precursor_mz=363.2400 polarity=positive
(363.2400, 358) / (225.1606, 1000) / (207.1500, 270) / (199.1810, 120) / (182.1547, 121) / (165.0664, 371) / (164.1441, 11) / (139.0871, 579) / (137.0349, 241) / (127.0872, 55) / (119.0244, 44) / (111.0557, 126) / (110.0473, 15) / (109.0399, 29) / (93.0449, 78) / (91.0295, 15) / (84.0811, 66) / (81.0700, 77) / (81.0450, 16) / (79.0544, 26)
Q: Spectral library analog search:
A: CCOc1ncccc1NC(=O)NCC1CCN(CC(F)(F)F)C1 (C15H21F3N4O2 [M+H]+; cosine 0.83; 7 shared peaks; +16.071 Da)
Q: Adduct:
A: [M+H]+
Q: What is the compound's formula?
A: C19H30N4O3
Q: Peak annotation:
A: 225.1606 C12H21N2O2+; 165.0664 C8H9N2O2+; 139.0871 C7H11N2O+
Q: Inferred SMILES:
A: CCn1cccc(NC(=O)NC2CCN(C3CCCCC3O)CC2)c1=O
Q: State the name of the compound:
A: 3-(1-ethyl-2-oxo-1,2-dihydropyridin-3-yl)-1-[1-(2-hydroxycyclohexyl)piperidin-4-yl]urea
Q: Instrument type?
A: Bruker timsTOF Pro 2
Q: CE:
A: stepped 20/40/60 eV
Q: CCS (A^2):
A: 191.7
